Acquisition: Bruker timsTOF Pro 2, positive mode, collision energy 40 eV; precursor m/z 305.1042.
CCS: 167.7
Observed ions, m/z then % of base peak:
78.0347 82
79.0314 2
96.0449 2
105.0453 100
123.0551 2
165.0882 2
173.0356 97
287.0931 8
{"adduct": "[M+H]+", "neutral_mass": "304.0960", "precursor_ion": "C17H13N4O2+", "fragments": "287.0931 C17H11N4O+; 173.0356 C9H5N2O2+", "neutral_losses": "H2O (water) to 287.0931", "formula": "C17H12N4O2", "rdbe": "14", "groups": "amide; benzene ring; pyridine; indole; pyrimidine", "smiles": "O=C(Nc1cccc2[nH]ccc12)c1cnc2ccccn2c1=O", "name": "N-(1H-indol-4-yl)-4-oxo-4H-pyrido[1,2-a]pyrimidine-3-carboxamide"}
